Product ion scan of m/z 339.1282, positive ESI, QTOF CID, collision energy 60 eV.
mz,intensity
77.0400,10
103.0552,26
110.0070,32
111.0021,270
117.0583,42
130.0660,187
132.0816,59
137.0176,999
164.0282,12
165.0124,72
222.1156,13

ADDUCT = [M+H]+
FORMULA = C18H18N4OS
SMILES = O=C(Cc1cn2ccsc2n1)NCCCn1ccc2ccccc21
